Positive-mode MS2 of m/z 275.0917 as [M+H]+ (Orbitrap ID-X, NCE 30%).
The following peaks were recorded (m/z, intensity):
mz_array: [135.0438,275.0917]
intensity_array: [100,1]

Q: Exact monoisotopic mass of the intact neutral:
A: 274.0841
Q: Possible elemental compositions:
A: C7H16ClFN4O4 (0.0 ppm), C15H14O5 (+1.1 ppm), C8H11F5N4O (-3.2 ppm); 18 CHNOPSFCl formulas within 5 ppm
Q: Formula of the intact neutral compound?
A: C15H14O5
Q: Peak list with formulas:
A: 135.0438 C8H7O2+
Q: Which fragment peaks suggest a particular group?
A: 135.0438 = methylenedioxybenzyl or methoxybenzoyl
Q: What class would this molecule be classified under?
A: Kavalactones
Q: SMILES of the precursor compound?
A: COc1cc(CCc2ccc3c(c2)OCO3)oc(=O)c1
Q: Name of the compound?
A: 6-[2-(1,3-benzodioxol-5-yl)ethyl]-4-methoxypyran-2-one
Q: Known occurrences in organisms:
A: Polygala sellowiana, Polygala sabulosa, Piper sanctum and 1 more
